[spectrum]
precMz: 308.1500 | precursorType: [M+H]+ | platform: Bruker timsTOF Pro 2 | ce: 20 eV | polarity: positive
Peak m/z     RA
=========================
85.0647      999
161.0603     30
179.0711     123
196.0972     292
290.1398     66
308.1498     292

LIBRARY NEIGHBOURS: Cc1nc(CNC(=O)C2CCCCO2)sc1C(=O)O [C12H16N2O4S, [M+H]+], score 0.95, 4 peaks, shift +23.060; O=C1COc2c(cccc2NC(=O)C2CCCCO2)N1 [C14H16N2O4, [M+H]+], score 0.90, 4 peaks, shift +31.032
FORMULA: C16H21NO5
FRAGMENTS: 196.0972 C10H14NO3+; 179.0711 C10H11O3+; 85.0647 C5H9O+
NAME: 3-methoxy-4-{2-[(2-methyloxolan-2-yl)formamido]ethyl}benzoic acid
SMILES: COc1cc(C(=O)O)ccc1CCNC(=O)C1(C)CCCO1
